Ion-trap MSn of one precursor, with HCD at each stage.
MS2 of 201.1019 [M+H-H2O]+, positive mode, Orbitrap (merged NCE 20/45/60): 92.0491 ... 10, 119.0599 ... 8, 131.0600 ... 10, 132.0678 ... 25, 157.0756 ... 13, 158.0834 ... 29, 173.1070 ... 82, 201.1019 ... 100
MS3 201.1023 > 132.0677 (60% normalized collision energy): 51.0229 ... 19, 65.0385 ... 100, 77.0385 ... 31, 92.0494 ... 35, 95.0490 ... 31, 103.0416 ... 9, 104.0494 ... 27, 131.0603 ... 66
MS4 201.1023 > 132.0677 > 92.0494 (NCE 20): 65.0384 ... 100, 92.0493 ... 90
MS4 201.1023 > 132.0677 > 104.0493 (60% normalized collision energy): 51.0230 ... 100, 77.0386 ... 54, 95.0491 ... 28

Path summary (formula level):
C12H13N2O+ -(C4H5O)-> C8H8N2+ -(C2H2N)-> C6H6N+
C12H13N2O+ -(C4H5O)-> C8H8N2+ -(CH2N)-> C7H6N+
formula	C12H14N2O2
smiles	c12ccccc1[nH]c(CC(C)(C)C(=O)O)n2
